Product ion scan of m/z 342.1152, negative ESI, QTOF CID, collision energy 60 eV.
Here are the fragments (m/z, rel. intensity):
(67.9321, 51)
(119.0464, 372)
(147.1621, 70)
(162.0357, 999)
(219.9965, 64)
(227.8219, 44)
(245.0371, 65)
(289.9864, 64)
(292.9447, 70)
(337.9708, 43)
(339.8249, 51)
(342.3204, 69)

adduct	[M-H]-
neutral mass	343.1220
candidate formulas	C19H18FNO4 (+1.4 ppm), C17H20F3NOS (+2.1 ppm), C9H16F3N7O4 (+2.6 ppm), C22H17NO3 (+4.8 ppm); 66 CHNOPSFCl formulas within 10 ppm
formula	C19H18FNO4
groups	carboxylic acid; amide; benzene ring; aryl fluoride
smiles	O=C(O)c1cccc(C(=O)NC2(c3cccc(F)c3)CCOCC2)c1
name	3-{[4-(3-fluorophenyl)oxan-4-yl]carbamoyl}benzoic acid
